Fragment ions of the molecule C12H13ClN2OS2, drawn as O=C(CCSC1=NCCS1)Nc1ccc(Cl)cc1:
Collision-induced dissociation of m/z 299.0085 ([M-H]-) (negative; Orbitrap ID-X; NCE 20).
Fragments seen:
mass = 57.9751; rel_int = 9 / mass = 70.0656; rel_int = 5 / mass = 126.0110; rel_int = 5 / mass = 168.0212; rel_int = 3 / mass = 223.0633; rel_int = 100 / mass = 239.0042; rel_int = 2 / mass = 299.0076; rel_int = 7
